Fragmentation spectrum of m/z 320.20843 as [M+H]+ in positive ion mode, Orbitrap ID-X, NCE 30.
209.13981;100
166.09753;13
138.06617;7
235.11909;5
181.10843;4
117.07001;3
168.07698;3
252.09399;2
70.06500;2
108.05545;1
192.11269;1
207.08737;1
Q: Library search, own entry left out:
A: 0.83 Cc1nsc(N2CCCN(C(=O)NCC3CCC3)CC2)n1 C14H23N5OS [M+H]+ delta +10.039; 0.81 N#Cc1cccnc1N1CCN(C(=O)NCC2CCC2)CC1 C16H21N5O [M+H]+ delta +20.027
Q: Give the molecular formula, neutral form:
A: C16H25N5O2
Q: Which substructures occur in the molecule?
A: urea; piperazine
Q: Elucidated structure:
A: CCOc1ccc(N2CCN(C(=O)NC3CCCC3)CC2)nn1
